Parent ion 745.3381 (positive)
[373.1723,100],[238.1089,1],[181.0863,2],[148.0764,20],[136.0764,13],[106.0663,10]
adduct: [2M+H]+
neutral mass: 372.1649
formula: C21H22F2N2O2
fragments: 373.1723 C21H23F2N2O2+
rdbe: 11
name: 1-(3,5-difluorophenyl)-N-[(4-acetamidophenyl)methyl]cyclopentane-1-carboxamide
smiles: c1cc(NC(C)=O)ccc1CNC(=O)C1(c2cc(F)cc(F)c2)CCCC1
instrument: Bruker timsTOF Pro 2
collision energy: stepped 20/40/60 eV
ccs: 252.2
